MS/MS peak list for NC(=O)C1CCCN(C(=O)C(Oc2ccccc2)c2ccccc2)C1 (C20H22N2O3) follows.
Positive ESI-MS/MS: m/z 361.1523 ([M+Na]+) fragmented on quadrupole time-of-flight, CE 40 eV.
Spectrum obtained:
<peaks>
(149.069,100)
(196.073,2)
(224.105,30)
(225.091,5)
(225.101,32)
(226.100,4)
(226.109,2)
(267.102,5)
(267.114,27)
</peaks>
Collision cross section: 181.1
